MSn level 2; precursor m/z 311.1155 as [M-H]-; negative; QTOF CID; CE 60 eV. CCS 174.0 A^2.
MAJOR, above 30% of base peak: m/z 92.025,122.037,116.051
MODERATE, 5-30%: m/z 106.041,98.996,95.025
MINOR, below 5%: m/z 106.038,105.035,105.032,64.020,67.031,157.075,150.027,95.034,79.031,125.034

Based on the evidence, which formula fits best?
C16H16N4O3
What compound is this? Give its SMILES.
COC(=O)C(Cc1c[nH]c2ccccc12)NC(=O)c1cc[nH]n1
